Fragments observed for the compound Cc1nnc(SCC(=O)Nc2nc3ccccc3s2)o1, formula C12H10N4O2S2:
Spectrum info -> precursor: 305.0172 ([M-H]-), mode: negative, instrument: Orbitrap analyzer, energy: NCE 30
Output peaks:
41.9980 -> 5 (CNO-)
57.9751 -> 12 (CNS-)
72.9859 -> 6 (CHN2S-)
83.0244 -> 9 (C3H3N2O-)
98.0351 -> 6
113.9886 -> 5 (C3H2N2OS-)
114.9964 -> 100 (C3H3N2OS-)
129.0120 -> 5 (C4H5N2OS-)
149.0170 -> 100 (C7H5N2S-)
174.0122 -> 15
231.0335 -> 51
263.0056 -> 70 (C10H7N4OS2-)
